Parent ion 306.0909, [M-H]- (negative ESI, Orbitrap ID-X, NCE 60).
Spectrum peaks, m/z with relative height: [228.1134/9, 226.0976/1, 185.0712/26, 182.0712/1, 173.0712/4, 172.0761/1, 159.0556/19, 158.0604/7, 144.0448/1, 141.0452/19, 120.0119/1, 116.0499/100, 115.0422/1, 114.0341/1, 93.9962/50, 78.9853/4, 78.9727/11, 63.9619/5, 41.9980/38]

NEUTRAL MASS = 307.0991
PRECURSOR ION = C14H16N3O3S-
FRAGMENTS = 185.0712 C11H9N2O-, 159.0556 C9H7N2O-, 116.0499 C8H6N-, 93.9962 CH4NO2S-, 41.9980 CNO-
DIAGNOSTIC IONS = 41.9980 = cyanate
FORMULA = C14H17N3O3S
SMILES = CS(=O)(=O)N1CCN(C(=O)c2cccc3cc[nH]c23)CC1
